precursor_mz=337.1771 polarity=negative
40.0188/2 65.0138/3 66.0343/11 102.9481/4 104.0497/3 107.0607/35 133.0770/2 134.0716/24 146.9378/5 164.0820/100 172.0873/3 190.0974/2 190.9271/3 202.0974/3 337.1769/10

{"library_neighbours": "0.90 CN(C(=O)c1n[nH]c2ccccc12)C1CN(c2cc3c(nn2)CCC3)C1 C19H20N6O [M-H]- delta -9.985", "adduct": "[M-H]-", "neutral_mass": "338.1855", "formula": "C18H22N6O", "fragments": "172.0873 C10H10N3-, 164.0820 C8H10N3O-, 134.0716 C7H8N3-, 107.0607 C6H7N2-, 66.0343 C4H4N-, 65.0138 C3HN2-", "groups": "amide; pyrazole", "smiles": "CN(C(=O)c1cc(C2CC2)[nH]n1)C1CN(c2cc3c(nn2)CCC3)C1", "instrument": "Orbitrap ID-X", "collision_energy": "NCE 20/30/60 merged"}
